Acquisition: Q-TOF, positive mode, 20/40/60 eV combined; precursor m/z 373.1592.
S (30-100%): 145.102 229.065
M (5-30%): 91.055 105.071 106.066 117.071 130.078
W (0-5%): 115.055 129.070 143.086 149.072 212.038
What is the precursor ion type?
[M+H]+
Neutral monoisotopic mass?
372.1508
Precursor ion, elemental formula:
C20H25N2O3S+
Determine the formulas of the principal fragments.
145.102 C11H13+, 117.071 C9H9+, 91.055 C7H7+
Fragment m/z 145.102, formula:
C11H13+
What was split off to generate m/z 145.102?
C9H12N2O3S
Substructure-indicative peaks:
91.055 = benzyl/tropylium
Chemical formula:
C20H24N2O3S
What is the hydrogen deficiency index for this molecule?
10
Predicted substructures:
amide; aniline nitrogen; sulfonamide; benzene ring
Structural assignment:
c1ccc2c(c1)C(C)(C)CC2NC(=O)c1ccc(C)c(NS(C)(=O)=O)c1
